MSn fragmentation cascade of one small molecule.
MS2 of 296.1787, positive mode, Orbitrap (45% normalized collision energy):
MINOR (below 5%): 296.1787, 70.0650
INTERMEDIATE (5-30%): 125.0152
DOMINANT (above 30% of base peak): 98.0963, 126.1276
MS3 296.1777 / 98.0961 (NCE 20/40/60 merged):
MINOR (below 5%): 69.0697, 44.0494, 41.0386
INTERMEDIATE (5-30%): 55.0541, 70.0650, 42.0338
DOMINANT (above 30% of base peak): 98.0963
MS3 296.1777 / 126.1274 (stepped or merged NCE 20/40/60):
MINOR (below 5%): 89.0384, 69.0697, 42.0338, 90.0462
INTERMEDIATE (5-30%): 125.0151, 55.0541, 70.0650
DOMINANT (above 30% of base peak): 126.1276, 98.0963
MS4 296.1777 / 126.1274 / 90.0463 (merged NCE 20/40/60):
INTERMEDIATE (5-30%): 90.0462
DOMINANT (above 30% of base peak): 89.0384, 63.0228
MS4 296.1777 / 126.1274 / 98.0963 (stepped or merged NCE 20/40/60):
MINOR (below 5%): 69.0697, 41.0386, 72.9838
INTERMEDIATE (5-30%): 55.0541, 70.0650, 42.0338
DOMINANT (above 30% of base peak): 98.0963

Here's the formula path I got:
C17H27ClNO+, minus C11H15ClO gives C6H12N+
C17H27ClNO+, minus C9H11ClO gives C8H16N+, minus CH10N gives C7H6+
C17H27ClNO+, minus C9H11ClO gives C8H16N+, minus C2H4 gives C6H12N+
Adduct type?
[M+H]+
From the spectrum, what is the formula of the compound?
C17H26ClNO
What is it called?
Pitolisant
SMILES:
c1cc(CCCOCCCN2CCCCC2)ccc1Cl
